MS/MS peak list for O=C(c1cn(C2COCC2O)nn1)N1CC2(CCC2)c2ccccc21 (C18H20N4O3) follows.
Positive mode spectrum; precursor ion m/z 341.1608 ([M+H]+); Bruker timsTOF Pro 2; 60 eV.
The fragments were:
peak_mz;RelativeIntensity
130.066;0.95
142.065;0.48
143.073;0.60
144.082;1.00
154.066;0.74
156.069;0.51
156.082;0.39
167.074;0.76
168.081;0.65
169.079;0.57
170.097;0.75
Collision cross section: 182.4
